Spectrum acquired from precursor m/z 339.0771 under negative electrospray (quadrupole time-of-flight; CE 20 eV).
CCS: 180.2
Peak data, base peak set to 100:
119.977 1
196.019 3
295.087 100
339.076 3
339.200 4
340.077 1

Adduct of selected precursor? [M-H]-. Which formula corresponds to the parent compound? C13H16N4O5S. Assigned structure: Cn1ncc2cc(S(=O)(=O)N3CCOCC3CC(=O)O)cnc21.
